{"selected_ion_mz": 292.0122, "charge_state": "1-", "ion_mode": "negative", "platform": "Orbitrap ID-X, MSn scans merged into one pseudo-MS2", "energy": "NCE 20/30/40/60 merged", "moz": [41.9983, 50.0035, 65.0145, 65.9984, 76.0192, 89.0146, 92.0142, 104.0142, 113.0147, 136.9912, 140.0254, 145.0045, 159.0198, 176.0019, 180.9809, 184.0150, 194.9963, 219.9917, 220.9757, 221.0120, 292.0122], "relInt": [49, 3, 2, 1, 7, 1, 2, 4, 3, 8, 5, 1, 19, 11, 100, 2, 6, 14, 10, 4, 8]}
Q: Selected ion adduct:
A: [M-H]-
Q: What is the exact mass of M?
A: 293.0203
Q: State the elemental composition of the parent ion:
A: C12H7ClN3O4-
Q: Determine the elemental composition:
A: C12H8ClN3O4
Q: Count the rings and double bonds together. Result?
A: 10
Q: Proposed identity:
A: 4-Chloro-2-(2,6-dioxopiperidin-3-yl)-1h-pyrrolo[3,4-c]pyridine-1,3(2h)-dione
Q: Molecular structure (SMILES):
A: O=C1CCC(N2C(=O)c3ccnc(Cl)c3C2=O)C(=O)N1
